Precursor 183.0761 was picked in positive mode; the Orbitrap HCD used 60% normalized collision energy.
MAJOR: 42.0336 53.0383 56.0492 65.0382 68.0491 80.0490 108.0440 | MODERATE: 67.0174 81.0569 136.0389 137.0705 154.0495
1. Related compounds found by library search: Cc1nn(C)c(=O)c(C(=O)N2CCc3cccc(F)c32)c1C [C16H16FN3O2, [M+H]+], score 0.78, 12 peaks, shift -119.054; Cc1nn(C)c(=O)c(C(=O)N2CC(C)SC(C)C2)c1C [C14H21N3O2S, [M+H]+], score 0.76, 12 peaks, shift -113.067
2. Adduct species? [M+H]+
3. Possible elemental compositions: C6H12F2N2S (-0.6 ppm), C8H10N2O3 (-1.8 ppm)
4. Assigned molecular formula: C8H10N2O3
5. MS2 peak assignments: 137.0705 C7H9N2O+; 136.0389 C7H6NO2+; 108.0440 C6H6NO+
6. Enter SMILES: Cc1nn(C)c(=O)c(C(=O)O)c1C
